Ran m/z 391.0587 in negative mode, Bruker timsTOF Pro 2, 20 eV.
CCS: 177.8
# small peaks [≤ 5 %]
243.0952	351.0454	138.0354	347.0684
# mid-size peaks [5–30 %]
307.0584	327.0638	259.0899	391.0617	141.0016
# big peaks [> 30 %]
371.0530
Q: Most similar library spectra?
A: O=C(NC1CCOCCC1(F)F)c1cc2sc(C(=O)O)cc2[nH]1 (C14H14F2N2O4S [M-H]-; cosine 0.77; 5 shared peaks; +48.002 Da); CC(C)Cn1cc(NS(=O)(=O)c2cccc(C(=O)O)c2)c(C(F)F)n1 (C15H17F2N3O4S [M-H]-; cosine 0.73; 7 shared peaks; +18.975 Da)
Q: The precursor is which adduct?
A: [M-H]-
Q: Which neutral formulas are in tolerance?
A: C15H15F3N2O5S (+1.5 ppm), C12H22ClFN2O5S2 (+4.4 ppm), C11H15F3N2O10 (-4.9 ppm), C22H6F2N6 (+9.6 ppm); 220 CHNOPSFCl formulas within 10 ppm
Q: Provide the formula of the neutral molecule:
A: C15H15F3N2O5S
Q: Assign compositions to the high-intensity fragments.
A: 371.0530 C15H13F2N2O5S-; 141.0016 C6H5O2S-
Q: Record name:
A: 4-({2-oxo-2-[4-(trifluoromethyl)-1,2,3,6-tetrahydropyridin-1-yl]ethyl}sulfamoyl)benzoic acid
Q: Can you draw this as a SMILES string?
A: c1cc(C(=O)O)ccc1S(=O)(=O)NCC(=O)N1CC=C(C(F)(F)F)CC1
